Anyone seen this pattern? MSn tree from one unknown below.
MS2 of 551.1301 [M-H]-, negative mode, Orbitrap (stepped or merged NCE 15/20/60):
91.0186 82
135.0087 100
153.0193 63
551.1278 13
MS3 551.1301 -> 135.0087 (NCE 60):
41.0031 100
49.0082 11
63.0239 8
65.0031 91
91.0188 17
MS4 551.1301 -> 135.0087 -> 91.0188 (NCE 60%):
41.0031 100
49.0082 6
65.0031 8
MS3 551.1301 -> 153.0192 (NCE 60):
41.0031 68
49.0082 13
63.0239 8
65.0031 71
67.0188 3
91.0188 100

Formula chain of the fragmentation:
C28H22ClF2N4O4- -(C21H19ClF2N4O)-> C7H3O3- -(CO2)-> C6H3O-
1. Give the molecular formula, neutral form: C28H23ClF2N4O4
2. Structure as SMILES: Cc1cnc(Cl)nc1-c1ccc(N(Cc2ccc(CNC(=O)C(F)F)cc2)C(=O)c2ccc(O)cc2O)cc1
